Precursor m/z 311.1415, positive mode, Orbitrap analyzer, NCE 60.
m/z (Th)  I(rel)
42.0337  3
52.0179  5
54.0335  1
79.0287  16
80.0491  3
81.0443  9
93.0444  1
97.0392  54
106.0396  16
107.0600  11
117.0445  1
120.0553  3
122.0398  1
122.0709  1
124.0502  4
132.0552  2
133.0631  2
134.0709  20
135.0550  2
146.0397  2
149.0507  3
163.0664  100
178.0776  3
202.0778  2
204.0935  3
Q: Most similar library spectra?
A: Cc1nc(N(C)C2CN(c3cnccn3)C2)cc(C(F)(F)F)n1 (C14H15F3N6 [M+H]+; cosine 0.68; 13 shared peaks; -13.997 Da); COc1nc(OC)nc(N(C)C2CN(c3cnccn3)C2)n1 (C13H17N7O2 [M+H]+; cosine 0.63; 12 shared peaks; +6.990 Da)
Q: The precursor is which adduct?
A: [M+H]+
Q: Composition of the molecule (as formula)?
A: C16H15FN6
Q: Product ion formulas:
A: 134.0709 C7H8N3+, 107.0600 C6H7N2+, 106.0396 C5H4N3+, 81.0443 C4H5N2+, 79.0287 C4H3N2+
Q: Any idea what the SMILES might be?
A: CN(c1ncnc2ccc(F)cc12)C1CN(c2cnccn2)C1
